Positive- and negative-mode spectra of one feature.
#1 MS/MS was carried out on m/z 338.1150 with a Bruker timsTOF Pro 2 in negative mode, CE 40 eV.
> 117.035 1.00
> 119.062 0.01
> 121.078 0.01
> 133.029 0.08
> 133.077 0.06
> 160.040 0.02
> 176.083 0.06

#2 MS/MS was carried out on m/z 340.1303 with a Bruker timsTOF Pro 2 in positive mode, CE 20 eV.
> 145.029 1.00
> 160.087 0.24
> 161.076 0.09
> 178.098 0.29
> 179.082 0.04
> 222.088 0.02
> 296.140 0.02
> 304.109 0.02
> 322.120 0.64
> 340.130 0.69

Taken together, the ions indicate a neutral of 339.1223 from 338.1150 as [M-H]-; 339.1230 from 340.1303 as [M+H]+.
Anyone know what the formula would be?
C18H17N3O4
Assign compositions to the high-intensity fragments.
from the [M-H]- precursor, 176.083 C9H10N3O-, 133.077 C8H9N2-, 117.035 C8H5O-
2D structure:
O=C(O)c1cn[nH]c1C1CCCCN1C(=O)c1coc2ccccc12
Identify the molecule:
5-[1-(1-benzofuran-3-carbonyl)piperidin-2-yl]-1H-pyrazole-4-carboxylic acid
